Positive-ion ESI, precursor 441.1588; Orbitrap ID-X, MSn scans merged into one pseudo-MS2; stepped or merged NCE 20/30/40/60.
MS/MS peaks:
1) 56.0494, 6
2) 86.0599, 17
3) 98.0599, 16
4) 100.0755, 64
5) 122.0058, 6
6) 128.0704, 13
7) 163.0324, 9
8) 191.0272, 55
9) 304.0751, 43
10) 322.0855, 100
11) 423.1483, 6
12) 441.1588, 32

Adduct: [M+H]+
What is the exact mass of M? 440.1518
Deduce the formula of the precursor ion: C22H25N4O4S+
Which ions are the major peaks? 304.0751 C14H14N3O3S+, 191.0272 C9H7N2OS+, 100.0755 C5H10NO+
Which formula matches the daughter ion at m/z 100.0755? C5H10NO+
What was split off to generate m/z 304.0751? C8H11NO
Which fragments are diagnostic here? 100.0755 = methylene-morpholinium
Anyone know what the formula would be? C22H24N4O4S
Degrees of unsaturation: 13
Substructures: amide, methoxy, benzene ring, morpholine, thiophene, pyrazole
Which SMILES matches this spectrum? N(C(=O)Cn1nc(C(=O)N2CCOCC2)cc1-c1cccs1)c1cc(C)ccc1OC
